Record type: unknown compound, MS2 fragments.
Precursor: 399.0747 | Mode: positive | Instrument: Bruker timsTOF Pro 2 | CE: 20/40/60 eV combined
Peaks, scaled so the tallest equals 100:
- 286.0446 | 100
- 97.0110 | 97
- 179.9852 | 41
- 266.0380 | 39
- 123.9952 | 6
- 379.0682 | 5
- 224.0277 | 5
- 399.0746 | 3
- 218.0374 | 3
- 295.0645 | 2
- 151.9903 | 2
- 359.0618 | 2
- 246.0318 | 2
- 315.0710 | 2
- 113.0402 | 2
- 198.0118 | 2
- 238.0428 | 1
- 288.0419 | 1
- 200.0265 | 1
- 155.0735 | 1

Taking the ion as [M+H]+, the neutral mass is 399.0747 - 1.0073 = 398.0674 Da.
formula_candidates=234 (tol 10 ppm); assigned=C18H17ClF2N2O2S; error=+1.7 ppm; rdbe=10
Product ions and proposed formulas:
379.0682 C18H17ClFN2O2S+, loss of hydrogen fluoride (FH)
266.0380 C13H10ClFNO2+, loss of C5H8FNS
224.0277 C11H8ClFNO+, loss of C7H10FNOS
179.9852 C8H3ClNO2+, loss of C10H15F2NS
123.9952 C6H3ClN+, loss of C12H15F2NO2S
97.0110 C5H5S+, loss of C13H13ClF2N2O2
Assigned: 2-chloro-5-[1-(1,1-difluoroethyl)cyclopropaneamido]-N-[(thiophen-2-yl)methyl]benzamide / C18H17ClF2N2O2S / CC(F)(F)C1(C(=O)Nc2ccc(Cl)c(C(=O)NCc3cccs3)c2)CC1
